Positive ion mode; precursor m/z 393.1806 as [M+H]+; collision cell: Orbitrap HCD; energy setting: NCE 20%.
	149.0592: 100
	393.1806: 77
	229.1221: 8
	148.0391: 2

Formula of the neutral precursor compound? C23H24N2O4
Q: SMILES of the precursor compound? NC(=O)c1cccc(C(=O)N2Cc3cc4c(cc3C3(CCCC3)C2)OCCO4)c1
What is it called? 3-({3,6,7,8-tetrahydro-2H-spiro[[1,4]dioxino[2,3-g]isoquinoline-9,1'-cyclopentan]-7-yl}carbonyl)benzamide
